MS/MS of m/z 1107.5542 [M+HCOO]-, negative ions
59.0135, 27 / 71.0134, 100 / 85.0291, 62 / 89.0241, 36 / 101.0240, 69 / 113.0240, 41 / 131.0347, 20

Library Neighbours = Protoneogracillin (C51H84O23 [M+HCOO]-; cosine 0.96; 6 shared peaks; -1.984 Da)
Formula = C52H86O22
Precursor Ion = C53H87O24-
Fragments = 113.0240 C5H5O3-; 101.0240 C4H5O3-; 89.0241 C3H5O3-; 85.0291 C4H5O2-; 71.0134 C3H3O2-
Class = Lipids and lipid-like molecules > Prenol lipids > Triterpenoids
Name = desglucoanagalloside B
Smiles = CC1(C)CCC23COC4(CCC5C6(C)CCC(OC7OCC(OC8OC(CO)C(O)C(O)C8OC8OCC(O)C(O)C8O)C(O)C7OC7OC(CO)C(O)C(O)C7O)C(C)(CO)C6CCC5(C)C4(C)CC2O)C3C1
Instrument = Orbitrap ID-X
Collision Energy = NCE 60%
